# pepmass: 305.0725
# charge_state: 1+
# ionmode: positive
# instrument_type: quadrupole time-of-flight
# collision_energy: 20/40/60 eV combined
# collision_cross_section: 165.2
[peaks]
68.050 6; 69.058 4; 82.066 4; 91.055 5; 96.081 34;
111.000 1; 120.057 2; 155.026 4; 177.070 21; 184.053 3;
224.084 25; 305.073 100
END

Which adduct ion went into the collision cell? [M+H]+
Which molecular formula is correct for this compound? C12H17ClN2O3S
Candidate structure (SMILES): NS(=O)(=O)C1CCN(CCOc2ccccc2Cl)C1
